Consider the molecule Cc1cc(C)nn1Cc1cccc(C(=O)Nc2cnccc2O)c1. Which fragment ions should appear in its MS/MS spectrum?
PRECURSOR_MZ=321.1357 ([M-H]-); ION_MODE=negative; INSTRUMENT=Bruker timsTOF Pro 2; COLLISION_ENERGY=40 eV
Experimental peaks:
321.1363 122
303.1248 55
226.0745 111
208.0641 21
135.0198 999
119.0246 39
108.0321 22
95.0614 54
